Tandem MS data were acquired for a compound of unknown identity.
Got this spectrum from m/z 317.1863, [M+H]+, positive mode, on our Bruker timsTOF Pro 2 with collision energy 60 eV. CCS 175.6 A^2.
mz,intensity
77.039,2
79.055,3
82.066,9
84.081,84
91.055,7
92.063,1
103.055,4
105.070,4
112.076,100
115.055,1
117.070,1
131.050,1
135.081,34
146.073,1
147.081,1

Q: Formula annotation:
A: C18H24N2O3
Q: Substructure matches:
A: amide, lactam, methoxy, benzene ring
Q: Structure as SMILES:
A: COc1ccc2c(c1)N(C(=O)C1CCCC(=O)N1C)CCCC2
Q: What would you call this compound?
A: 6-(8-methoxy-2,3,4,5-tetrahydro-1H-1-benzazepine-1-carbonyl)-1-methylpiperidin-2-one
